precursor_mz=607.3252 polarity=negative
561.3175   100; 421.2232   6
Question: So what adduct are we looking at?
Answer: [M+HCOO]-
Question: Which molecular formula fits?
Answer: C31H42N6O4
Question: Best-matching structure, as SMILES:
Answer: CC(C)(C)c1cc(NC(=O)Nc2ccc(NC(=O)c3ccc(OC4CC(C)(C)N(CC)C(C)(C)C4)cn3)cc2)no1
Question: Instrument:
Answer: Orbitrap ID-X
Question: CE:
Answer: 15% (normalized)
